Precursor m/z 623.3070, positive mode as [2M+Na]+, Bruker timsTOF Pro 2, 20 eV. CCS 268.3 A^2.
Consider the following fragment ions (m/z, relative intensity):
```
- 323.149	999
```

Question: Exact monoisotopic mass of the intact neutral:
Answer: 300.1586
Question: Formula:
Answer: C16H20N4O2
Question: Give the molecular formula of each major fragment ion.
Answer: 323.149 C16H20N4NaO2+
Question: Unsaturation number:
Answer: 9
